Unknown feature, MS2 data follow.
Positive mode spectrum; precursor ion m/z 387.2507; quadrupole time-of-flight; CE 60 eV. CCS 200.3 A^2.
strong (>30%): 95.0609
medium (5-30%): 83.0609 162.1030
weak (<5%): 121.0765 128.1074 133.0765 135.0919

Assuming [M+H]+, what neutral mass results? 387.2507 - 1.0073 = 386.2434 Da.
formula_candidates=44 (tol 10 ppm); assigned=C20H30N6O2; error=+1.0 ppm; rdbe=9
Here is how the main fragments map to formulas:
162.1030 C9H12N3+, loss of C11H19N3O2
135.0919 C8H11N2+, loss of C12H20N4O2
133.0765 C8H9N2+, loss of C12H22N4O2
128.1074 C7H14NO+, loss of C13H17N5O
121.0765 C7H9N2+, loss of C13H22N4O2
95.0609 C5H7N2+, loss of C15H24N4O2
83.0609 C4H7N2+, loss of C16H24N4O2
Matched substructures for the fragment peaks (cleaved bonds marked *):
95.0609 *Cc1cncn1C
The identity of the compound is Cn1cc(C2CN(Cc3cncn3C)CC2C(=O)N2CCOCC2(C)C)cn1, formula C20H30N6O2.
